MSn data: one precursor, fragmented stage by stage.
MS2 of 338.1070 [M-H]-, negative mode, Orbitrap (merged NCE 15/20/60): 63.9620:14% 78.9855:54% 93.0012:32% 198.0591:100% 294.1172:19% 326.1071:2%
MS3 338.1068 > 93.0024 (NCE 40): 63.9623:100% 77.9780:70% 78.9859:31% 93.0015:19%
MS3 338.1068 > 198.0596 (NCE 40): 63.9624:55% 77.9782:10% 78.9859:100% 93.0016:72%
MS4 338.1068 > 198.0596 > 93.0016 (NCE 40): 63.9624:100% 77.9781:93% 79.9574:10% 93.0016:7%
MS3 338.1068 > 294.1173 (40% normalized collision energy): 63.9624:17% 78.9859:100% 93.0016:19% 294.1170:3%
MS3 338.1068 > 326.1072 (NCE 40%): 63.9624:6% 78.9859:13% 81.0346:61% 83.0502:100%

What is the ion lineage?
C16H20NO5S- -(C14H15NO3)-> C2H5O2S-
C16H20NO5S- -(C7H8O3)-> C9H12NO2S- -(C7H7N)-> C2H5O2S-
C16H20NO5S- -(CO2)-> C15H20NO3S-
C16H20NO5S- -(C)-> C15H20NO5S-
Question: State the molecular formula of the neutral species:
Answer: C16H21NO5S
Question: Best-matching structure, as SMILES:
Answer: c1cc(CCS(C)(=O)=O)ccc1NC(=O)C1(C(=O)O)CCCC1
